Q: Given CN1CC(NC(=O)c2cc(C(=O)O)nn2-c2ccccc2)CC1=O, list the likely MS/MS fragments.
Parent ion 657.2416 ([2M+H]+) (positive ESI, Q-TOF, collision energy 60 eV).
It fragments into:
(96.044 : 3.5)  (98.061 : 100.0)  (99.056 : 5.4)  (121.062 : 2.2)  (214.061 : 13.5)  (228.075 : 2.8)  (232.070 : 2.5)  (311.114 : 36.9)
